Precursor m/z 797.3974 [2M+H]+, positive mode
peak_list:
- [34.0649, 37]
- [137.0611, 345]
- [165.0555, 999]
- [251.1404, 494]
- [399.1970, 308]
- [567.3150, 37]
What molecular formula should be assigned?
C21H26N4O4
Which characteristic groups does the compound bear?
amide; methoxy; benzene ring; piperazine; pyrazole
Structure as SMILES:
COc1ccc(C(=O)N2CCN(C(=O)C3CCc4[nH]ncc4C3)CC2)cc1OC
Instrument:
Bruker timsTOF Pro 2
Which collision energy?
60 eV
CCS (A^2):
266.3
